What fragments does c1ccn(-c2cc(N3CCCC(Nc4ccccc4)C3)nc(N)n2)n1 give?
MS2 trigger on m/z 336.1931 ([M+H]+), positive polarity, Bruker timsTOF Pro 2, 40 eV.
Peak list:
- over 30%: 243.136 189.089
- 5 to 30%: 175.099 215.106 133.077 198.079
- up to 5%: 147.068 216.114 173.083 160.063 213.089
